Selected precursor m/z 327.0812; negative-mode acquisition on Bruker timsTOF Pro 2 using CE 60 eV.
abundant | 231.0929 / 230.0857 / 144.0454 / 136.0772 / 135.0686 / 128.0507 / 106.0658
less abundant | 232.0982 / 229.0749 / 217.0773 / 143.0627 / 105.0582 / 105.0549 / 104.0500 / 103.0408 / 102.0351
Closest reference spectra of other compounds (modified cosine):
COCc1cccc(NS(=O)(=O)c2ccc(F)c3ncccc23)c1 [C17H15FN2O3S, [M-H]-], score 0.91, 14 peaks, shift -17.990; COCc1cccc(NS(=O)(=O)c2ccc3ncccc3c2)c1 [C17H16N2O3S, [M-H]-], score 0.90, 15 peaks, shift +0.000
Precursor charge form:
[M-H]-
Computed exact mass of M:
328.0882
Candidate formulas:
C17H16N2O3S (+1.0 ppm), C13H19ClF2O5 (-1.3 ppm), C9H17F5N2O3S (+1.4 ppm), C20H12F4 (+2.9 ppm), C12H23Cl2N2O2P (+3.2 ppm); 77 CHNOPSFCl formulas within 10 ppm
Give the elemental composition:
C17H16N2O3S
Identify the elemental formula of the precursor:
C17H15N2O3S-
MS2 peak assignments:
136.0772 C8H10NO-; 128.0507 C9H6N-; 106.0658 C7H8N-
Compound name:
N-[3-(methoxymethyl)phenyl]quinoline-5-sulfonamide
Any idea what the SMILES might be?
COCc1cccc(NS(=O)(=O)c2cccc3ncccc23)c1
